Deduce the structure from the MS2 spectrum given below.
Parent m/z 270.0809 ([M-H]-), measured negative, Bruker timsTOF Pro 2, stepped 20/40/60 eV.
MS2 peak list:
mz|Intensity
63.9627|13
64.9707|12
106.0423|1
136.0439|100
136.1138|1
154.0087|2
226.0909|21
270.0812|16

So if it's [M-H]-, the molecule itself is 270.0809 + 1.0073 = 271.0882 Da.
Got 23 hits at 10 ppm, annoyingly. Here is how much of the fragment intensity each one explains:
C12H17NO4S +1.3 ppm, 100%
C9H18FNO5S -2.9 ppm, 98%
C7H12F3N5O3 -3.9 ppm, 83%
C7H18ClN5O2S +4.4 ppm, 98%
C8H16F2N3O3P -5.7 ppm, 84%
The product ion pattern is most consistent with C12H17NO4S (mass error +1.3 ppm, RDBE 5).
Interpreting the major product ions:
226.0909 C11H16NO2S-, loss of carbon dioxide (CO2)
136.0439 C4H10NO2S-, loss of C8H6O2
64.9707 HO2S-, loss of C12H15NO2
63.9627 O2S-, loss of C12H16NO2
Putative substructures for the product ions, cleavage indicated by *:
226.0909 *c1ccc(C)c(S(=O)(=O)N(CC)CC)c1
136.0439 *S(=O)(=O)N(CC)CC
The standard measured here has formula C12H17NO4S and structure CCN(CC)S(=O)(=O)c1cc(C(=O)O)ccc1C.
